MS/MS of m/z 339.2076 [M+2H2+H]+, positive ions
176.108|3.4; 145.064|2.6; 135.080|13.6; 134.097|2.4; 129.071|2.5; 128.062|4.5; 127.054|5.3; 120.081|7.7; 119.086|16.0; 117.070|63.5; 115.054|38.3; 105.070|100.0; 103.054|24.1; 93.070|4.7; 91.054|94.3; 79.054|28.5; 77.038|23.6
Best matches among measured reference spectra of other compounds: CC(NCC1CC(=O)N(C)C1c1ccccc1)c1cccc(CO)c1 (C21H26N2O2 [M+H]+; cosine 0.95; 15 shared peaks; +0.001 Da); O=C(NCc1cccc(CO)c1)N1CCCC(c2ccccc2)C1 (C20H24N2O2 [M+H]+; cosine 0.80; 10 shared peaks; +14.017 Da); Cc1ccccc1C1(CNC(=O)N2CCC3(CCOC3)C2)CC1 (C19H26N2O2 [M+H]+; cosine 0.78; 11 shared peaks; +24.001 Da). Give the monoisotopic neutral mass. 334.1693. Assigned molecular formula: C18H23FN2O3. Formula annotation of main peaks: 105.070 C8H9+; 91.054 C7H7+; 79.054 C6H7+. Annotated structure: Cc1ccc(F)c(C(=O)N2CCC(C3CCC(C(N)=O)O3)CC2)c1. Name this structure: (2R,5S)-5-[1-(2-fluoro-5-methylbenzoyl)piperidin-4-yl]oxolane-2-carboxamide. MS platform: Bruker timsTOF Pro 2. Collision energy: 60 eV. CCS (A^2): 179.9.
